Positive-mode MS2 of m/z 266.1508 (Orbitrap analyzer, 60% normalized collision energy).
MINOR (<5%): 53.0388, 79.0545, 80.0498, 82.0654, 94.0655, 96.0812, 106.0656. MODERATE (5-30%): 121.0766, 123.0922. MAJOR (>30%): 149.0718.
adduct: [M+H]+
formula: C13H19N3O3
smiles: Cc1ccc(NC(=O)NC2(CO)CCOC2)c(C)n1
